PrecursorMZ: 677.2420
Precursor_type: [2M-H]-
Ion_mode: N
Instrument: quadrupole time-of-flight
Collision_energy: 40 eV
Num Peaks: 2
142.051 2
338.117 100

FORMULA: C17H22ClNO4
SMILES: CCCC(NC(=O)C1(c2cccc(Cl)c2)CCOCC1)C(=O)O
NAME: 2-{[4-(3-chlorophenyl)oxan-4-yl]formamido}pentanoic acid
